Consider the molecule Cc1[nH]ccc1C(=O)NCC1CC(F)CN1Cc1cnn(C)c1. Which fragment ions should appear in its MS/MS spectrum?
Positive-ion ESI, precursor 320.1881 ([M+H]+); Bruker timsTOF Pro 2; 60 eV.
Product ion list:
(120.045, 5) <C7H6NO+>
(108.045, 13) <C6H6NO+>
(95.061, 100)
(94.066, 2)
Ion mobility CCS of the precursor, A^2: 175.2
